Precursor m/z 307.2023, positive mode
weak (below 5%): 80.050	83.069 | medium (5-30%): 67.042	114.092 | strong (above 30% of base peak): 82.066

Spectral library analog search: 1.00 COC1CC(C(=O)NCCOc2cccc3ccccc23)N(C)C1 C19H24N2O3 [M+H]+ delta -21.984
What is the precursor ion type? [M+H]+
Formula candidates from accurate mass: C17H26N2O3 (+2.2 ppm), C11H27N6O2P (+5.6 ppm), C15H23FN6 (-5.9 ppm), C17H29ClF2 (+8.0 ppm), C12H24F2N6O (-9.6 ppm); 14 CHNOPSFCl formulas within 10 ppm
Molecular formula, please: C17H26N2O3
Fragment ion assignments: 114.092 C6H12NO+; 82.066 C5H8N+; 67.042 C4H5N+
Which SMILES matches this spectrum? COc1ccc(C)cc1CCNC(=O)C1CC(OC)CN1C
Instrument: Bruker timsTOF Pro 2
Which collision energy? 60 eV
CCS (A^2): 172.9
